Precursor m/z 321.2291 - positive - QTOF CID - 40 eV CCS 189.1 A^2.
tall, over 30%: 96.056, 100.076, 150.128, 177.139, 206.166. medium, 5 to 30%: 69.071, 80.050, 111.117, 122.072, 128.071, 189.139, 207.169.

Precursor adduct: [M+H]+
Provide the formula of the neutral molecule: C17H28N4O2
Molecular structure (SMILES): CC1CCC(Nc2cnn(CC(=O)N3CCOCC3)c2)C(C)C1
State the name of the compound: 2-{4-[(2,4-dimethylcyclohexyl)amino]-1H-pyrazol-1-yl}-1-(morpholin-4-yl)ethan-1-one
